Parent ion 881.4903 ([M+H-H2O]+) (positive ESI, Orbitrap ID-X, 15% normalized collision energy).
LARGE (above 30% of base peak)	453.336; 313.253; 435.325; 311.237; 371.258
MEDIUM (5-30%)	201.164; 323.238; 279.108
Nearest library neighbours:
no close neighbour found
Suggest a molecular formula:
C46H74O17
Formula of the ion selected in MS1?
C46H73O16+
Molecule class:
Lipids and lipid-like molecules > Steroids and steroid derivatives
Top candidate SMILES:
CC(C)=CC1CC(O)(C2CCC3(C)C2CCC2C4(C=O)CCC(OC5OCC(O)C(OC6OCC(O)C(O)C6O)C5OC5OC(C)C(O)C(O)C5O)C(C)(C)C4CCC23C)C(O)O1
Identity:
Gypenoside A
